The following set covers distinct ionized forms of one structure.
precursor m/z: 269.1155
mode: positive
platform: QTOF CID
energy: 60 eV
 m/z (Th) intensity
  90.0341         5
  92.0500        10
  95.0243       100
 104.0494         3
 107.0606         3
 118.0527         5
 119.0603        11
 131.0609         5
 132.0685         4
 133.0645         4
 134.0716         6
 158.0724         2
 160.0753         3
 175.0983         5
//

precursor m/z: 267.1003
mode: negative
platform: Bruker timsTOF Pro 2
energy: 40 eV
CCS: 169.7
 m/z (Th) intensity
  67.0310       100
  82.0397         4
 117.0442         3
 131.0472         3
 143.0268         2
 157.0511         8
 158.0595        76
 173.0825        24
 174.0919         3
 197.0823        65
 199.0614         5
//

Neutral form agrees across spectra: 268.1082 from 269.1155 as [M+H]+; 268.1076 from 267.1003 as [M-H]-.
Formula	C13H12N6O
Fragments	from the [M-H]- precursor, 199.0614 C10H7N4O-; 173.0825 C9H9N4-; 157.0511 C8H5N4-; 82.0397 C3H4N3-; 67.0310 C3H3N2-
Smiles	c1(-c2ncn(C)n2)cccc(NC(=O)c2cc[nH]n2)c1
